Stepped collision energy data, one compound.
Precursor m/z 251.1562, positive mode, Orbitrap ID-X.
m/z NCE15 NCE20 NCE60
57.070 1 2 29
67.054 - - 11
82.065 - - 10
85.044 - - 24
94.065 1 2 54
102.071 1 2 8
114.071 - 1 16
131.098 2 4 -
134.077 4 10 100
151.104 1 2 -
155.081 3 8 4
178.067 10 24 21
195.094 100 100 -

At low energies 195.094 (C7H13F2N2O2+) dominates the spectrum; 134.077 (C6H10F2N+) does so at high energies.
- Give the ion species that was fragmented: [M+H]+
- Assign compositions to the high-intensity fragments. 195.094 C7H13F2N2O2+; 178.067 C7H10F2NO2+; 134.077 C6H10F2N+; 114.071 C6H9FN+; 94.065 C6H8N+; 85.044 C5H6F+; 82.065 C5H8N+; 67.054 C5H7+
- Chemical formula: C11H20F2N2O2
- Compound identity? TERT-BUTYL 4-(AMINOMETHYL)-3,3-DIFLUOROPIPERIDINE-1-CARBOXYLATE
- SMILES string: FC1(F)CN(C(=O)OC(C)(C)C)CCC1CN
